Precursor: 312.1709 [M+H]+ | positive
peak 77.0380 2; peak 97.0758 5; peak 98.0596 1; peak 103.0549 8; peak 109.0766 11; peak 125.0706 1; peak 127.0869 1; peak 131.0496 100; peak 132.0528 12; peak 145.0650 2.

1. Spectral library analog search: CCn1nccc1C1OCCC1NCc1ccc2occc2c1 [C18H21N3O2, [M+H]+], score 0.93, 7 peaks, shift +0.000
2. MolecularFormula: C18H21N3O2
3. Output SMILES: c12ccccc1occ2CNC1CCOC1c1cnn(C)c1C
4. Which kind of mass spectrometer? Bruker timsTOF Pro 2
5. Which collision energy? 40 eV
6. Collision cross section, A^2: 164.2
